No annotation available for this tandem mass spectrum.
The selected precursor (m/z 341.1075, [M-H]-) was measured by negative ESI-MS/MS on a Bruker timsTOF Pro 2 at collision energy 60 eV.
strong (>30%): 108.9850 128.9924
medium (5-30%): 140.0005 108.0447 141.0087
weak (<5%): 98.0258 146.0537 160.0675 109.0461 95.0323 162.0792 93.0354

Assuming [M-H]-, subtracting the adduct gives 341.1075 + 1.0073 = 342.1148 Da for the neutral.
Formula: C16H20ClFN2O3, +0.4 ppm, RDBE 7 (one of 73 candidates at 10 ppm).
Product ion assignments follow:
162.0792 C9H10N2O-, loss of C7H9ClFO2
128.9924 C6H3ClF-, loss of C10H16N2O3
109.0461 C7H6F-, loss of C9H13ClN2O3
108.9850 C6H2Cl-, loss of C10H17FN2O3
108.0447 C6H6NO-, loss of C10H13ClFNO2
Final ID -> CN(C)C(=O)C1CCC(C(=O)O)N(Cc2ccc(Cl)cc2F)C1 | C16H20ClFN2O3
